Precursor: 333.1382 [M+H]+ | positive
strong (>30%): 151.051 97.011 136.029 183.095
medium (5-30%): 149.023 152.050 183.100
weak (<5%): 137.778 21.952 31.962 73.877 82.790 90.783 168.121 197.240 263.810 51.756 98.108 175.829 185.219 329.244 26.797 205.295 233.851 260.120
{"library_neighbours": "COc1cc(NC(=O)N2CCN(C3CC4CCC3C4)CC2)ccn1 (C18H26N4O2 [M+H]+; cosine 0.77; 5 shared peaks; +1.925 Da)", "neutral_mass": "332.1307", "candidate_formulas": "C16H20N4O2S (+0.7 ppm), C13H21FN4O3S (-2.8 ppm), C10H25ClN4O4S (+7.3 ppm); 63 CHNOPSFCl formulas within 10 ppm", "formula": "C16H20N4O2S", "fragments": "183.095 C9H15N2S+; 151.051 C7H7N2O2+; 97.011 C5H5S+", "name": "N-(2-methoxypyridin-3-yl)-4-[(thiophen-3-yl)methyl]piperazine-1-carboxamide", "smiles": "COc1ncccc1NC(=O)N1CCN(Cc2ccsc2)CC1", "instrument": "Bruker timsTOF Pro 2", "collision_energy": "stepped 20/40/60 eV", "ccs": "242.1"}
